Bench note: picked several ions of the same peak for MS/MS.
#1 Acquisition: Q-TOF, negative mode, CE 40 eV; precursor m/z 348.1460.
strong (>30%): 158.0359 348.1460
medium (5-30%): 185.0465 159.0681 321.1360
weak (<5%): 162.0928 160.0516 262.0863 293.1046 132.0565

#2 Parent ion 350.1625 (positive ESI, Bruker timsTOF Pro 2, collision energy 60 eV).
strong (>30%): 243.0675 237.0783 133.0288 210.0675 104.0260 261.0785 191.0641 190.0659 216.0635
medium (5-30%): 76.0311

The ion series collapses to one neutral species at 349.1533 from 348.1460 as [M-H]-; 349.1552 from 350.1625 as [M+H]+.
Q: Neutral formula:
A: C19H19N5O2
Q: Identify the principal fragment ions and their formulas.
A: from the [M+H]+ precursor, 261.0785 C15H9N4O+; 243.0675 C15H7N4+; 133.0288 C8H5O2+; 76.0311 C6H4+
Q: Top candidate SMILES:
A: CCN(C)C(=O)c1cccc(C(=O)Nc2cccc(-n3cnnc3)c2)c1
